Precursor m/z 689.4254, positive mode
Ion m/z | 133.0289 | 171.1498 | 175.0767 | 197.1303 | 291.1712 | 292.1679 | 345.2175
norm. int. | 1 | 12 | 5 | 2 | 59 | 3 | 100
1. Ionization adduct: [2M+H]+
2. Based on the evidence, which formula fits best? C20H28N2O3
3. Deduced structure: O=C(c1ccccc1OCC1CC1)N1CCN(C2CCOCC2)CC1
4. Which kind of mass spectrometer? Bruker timsTOF Pro 2
5. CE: 40 eV
6. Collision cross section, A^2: 271.0
